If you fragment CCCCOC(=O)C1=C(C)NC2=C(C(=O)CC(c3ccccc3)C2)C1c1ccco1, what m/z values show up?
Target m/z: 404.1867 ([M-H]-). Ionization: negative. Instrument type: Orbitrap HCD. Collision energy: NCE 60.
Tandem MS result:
strong (>30%): 67.018 220.076 234.091 235.099
medium (5-30%): 41.003 49.008 106.029 144.045 149.047 157.053 158.060 206.118 218.097 236.107 258.112 264.065 302.117 321.136 336.160
weak (<5%): 206.096
